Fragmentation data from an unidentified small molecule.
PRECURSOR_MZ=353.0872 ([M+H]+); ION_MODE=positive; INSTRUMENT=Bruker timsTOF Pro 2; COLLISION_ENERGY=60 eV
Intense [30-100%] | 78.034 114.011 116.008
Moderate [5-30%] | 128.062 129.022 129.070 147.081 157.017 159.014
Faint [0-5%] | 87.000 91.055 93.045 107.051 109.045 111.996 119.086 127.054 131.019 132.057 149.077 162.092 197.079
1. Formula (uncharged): C17H15ClF2N2O2
2. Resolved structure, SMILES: O=C(NC1CCCc2cc(OC(F)F)ccc21)c1ccncc1Cl
